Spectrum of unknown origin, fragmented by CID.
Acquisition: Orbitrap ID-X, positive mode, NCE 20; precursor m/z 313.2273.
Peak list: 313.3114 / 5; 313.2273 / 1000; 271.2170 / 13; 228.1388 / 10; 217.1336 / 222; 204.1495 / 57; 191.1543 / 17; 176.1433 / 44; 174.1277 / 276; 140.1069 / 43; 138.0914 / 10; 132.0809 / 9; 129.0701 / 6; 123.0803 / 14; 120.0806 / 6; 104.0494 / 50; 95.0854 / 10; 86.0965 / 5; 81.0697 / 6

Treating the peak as [M+H]+ leaves a neutral of 313.2273 - 1.0073 = 312.2200 Da.
How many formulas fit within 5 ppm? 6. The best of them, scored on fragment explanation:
C20H28N2O -0.4 ppm, 92%
C10H26F2N8O +0.8 ppm, 50%
C17H29FN2O2 -4.1 ppm, 21%
C13H25FN8 +4.5 ppm, 62%
A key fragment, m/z 217.1336, matches C13H17N2O+ derived from C20H28N2O and has no counterpart in C13H25FN8.
Fragment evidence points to C20H28N2O; deviation -0.4 ppm, 8 rings plus double bonds.
Reading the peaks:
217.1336 C13H17N2O+, loss of C7H12
176.1433 C12H18N+, loss of C8H11NO
174.1277 C12H16N+, loss of C8H13NO
140.1069 C8H14NO+, loss of C12H15N
104.0494 C7H6N+, loss of C13H23NO
Each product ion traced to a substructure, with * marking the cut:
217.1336 *C(=O)NN=C(CCCCC)c1ccccc1
176.1433 *N=C(CCCCC)c1ccccc1
174.1277 *N=C(CCCCC)c1ccccc1
140.1069 *NC(=O)C1C2CCCCC21
The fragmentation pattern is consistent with CCCCCC(=NNC(=O)C1C2CCCCC21)c1ccccc1, formula C20H28N2O.
